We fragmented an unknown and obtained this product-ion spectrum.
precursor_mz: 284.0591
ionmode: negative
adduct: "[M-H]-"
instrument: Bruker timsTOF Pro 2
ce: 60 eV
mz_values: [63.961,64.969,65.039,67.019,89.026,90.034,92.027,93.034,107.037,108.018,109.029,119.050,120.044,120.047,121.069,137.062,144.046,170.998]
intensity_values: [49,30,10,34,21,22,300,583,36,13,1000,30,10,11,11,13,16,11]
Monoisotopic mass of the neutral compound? 285.0671
Annotated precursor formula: C12H14NO5S-
m/z 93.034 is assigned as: C6H5O-
Provide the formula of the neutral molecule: C12H15NO5S
What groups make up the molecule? carboxylic acid, sulfonamide, benzene ring
Q: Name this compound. 1-(3-ethoxybenzenesulfonyl)azetidine-3-carboxylic acid
Translate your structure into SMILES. CCOc1cccc(S(=O)(=O)N2CC(C(=O)O)C2)c1
